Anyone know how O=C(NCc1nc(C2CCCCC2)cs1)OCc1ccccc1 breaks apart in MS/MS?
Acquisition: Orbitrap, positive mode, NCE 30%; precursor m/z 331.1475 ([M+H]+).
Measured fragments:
ProductMz | 91.054 | 168.084 | 180.084 | 287.158 | 331.147
height | 100 | 7 | 6 | 5 | 4
annotation | C7H7+ | C9H14NS+ | C10H14NS+ | C17H23N2S+ | C18H23N2O2S+
